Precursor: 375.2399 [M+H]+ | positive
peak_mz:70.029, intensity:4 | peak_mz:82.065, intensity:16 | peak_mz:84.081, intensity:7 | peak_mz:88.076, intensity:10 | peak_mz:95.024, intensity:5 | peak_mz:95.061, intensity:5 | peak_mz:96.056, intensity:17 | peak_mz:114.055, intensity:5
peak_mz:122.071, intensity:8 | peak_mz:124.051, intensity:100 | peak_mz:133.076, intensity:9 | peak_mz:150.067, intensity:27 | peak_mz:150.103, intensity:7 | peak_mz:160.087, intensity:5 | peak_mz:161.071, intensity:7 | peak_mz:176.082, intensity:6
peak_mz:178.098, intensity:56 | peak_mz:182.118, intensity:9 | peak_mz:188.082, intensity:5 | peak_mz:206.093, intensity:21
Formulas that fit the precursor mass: C13H30N10OS (+0.4 ppm), C20H30N4O3 (+2.2 ppm), C16H26N10O (+9.4 ppm); 33 CHNOPSFCl formulas within 10 ppm
Give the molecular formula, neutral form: C20H30N4O3
Best-matching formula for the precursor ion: C20H31N4O3+
Which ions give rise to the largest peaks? 178.098 C9H12N3O+; 150.067 C7H8N3O+; 124.051 C5H6N3O+
SMILES: O=C(C1CCN(c2cncc(OCC3CCCC3)n2)CC1)N1CCOCC1
Identify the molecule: 4-{1-[6-(cyclopentylmethoxy)pyrazin-2-yl]piperidine-4-carbonyl}morpholine
Which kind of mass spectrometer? Bruker timsTOF Pro 2
CE: 60 eV
Collision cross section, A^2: 200.3
